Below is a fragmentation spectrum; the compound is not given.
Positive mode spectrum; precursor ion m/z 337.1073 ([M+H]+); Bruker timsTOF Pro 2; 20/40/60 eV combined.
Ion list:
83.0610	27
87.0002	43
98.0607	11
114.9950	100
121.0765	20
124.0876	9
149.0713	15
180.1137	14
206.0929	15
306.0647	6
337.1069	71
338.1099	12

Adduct [M+H]+ -> M = 337.1073 - 1.0073 = 336.1000 Da
10 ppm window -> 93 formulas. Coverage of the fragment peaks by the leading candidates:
C13H16N6O3S -1.3 ppm, 96%
C10H14F2N6O5 +1.9 ppm, 96%
C12H20N2O7S +2.7 ppm, 96%
C15H17ClN4O3 +3.3 ppm, 96%
C14H17N4O4P +3.8 ppm, 96%
On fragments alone C15H17ClN4O3 and C13H16N6O3S are a draw. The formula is C15H17ClN4O3 (+3.3 ppm, RDBE 9).
Can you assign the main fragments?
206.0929 C10H12N3O2+, loss of C5H6ClNO
180.1137 C9H14N3O+, loss of C6H4ClNO2
149.0713 C8H9N2O+, loss of C7H9ClN2O2
124.0876 C6H10N3+, loss of C9H8ClNO3
121.0765 C7H9N2+, loss of C8H9ClN2O3
114.9950 C5H4ClO+, loss of C10H14N4O2
98.0607 C5H8NO+, loss of C10H10ClN3O2
87.0002 C4H4Cl+, loss of C11H14N4O3
83.0610 C4H7N2+, loss of C11H11ClN2O3
Matched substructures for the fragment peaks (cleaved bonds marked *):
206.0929 *C(=O)C1CC(=O)N(C)C1c1nccn1C
180.1137 *C1CC(=O)N(C)C1c1nccn1C
124.0876 *C(c1nccn1C)N(*)C
114.9950 *Cc1ccc(Cl)o1
Match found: C15H17ClN4O3 / CN1C(=O)CC(C(=O)NCc2ccc(Cl)o2)C1c1nccn1C
